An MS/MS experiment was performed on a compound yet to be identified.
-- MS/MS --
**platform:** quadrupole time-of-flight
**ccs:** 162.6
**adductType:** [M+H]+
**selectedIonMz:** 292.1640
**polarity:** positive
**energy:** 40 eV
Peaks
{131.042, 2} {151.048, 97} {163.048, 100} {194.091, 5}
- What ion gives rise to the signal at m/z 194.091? C7H11F3N3+
- Product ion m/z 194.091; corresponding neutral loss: C6H10O
- Neutral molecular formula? C13H20F3N3O
- Which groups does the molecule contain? amide; imidazole; trifluoromethyl
- Structural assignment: CC(C)(C)CC(=O)N(C)Cc1nccn1CC(F)(F)F
- Proposed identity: N,3,3-trimethyl-N-{[1-(2,2,2-trifluoroethyl)-1H-imidazol-2-yl]methyl}butanamide
